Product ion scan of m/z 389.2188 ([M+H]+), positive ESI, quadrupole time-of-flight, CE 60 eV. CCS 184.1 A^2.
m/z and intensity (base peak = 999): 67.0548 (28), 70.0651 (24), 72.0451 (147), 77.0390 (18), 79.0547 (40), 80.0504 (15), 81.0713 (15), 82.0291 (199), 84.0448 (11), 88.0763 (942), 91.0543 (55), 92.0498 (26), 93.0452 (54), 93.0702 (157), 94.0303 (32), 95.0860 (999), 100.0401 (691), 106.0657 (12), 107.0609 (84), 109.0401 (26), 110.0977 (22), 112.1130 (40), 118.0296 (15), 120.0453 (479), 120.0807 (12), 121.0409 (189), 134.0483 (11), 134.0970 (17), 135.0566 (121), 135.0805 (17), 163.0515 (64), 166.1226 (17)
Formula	C20H28N4O4
Groups	amide; tertiary amine; morpholine; furan
Smiles	O=C(CCc1nc(-c2ccco2)no1)NCC1(N2CCOCC2)CCCCC1
Name	3-[3-(furan-2-yl)-1,2,4-oxadiazol-5-yl]-N-{[1-(morpholin-4-yl)cyclohexyl]methyl}propanamide
